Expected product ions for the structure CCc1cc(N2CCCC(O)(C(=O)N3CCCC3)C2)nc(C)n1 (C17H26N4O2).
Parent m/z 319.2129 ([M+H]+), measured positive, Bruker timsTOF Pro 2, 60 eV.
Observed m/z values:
big peaks [over 30%]: [164.1188,220.1450]
mid-size peaks [5 to 30%]: [96.0811,122.0841,123.0919,124.0761,149.0964,150.1029,177.1263,192.1502,205.1217]
Ion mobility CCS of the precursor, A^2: 180.1
